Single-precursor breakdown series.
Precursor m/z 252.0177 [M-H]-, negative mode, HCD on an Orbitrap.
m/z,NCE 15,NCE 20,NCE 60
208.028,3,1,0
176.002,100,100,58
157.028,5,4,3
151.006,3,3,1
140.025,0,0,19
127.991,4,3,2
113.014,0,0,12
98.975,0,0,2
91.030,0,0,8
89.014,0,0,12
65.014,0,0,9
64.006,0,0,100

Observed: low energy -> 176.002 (C8H3ClN3-) base peak; high energy -> 64.006 (C3N2-) base peak.
FRAGMENTS: 176.002 C8H3ClN3-, 140.025 C8H2N3-, 64.006 C3N2-
FORMULA: C10H8ClN3O3
SMILES: COc1cc(C(=O)O)n(-c2ncccc2Cl)n1
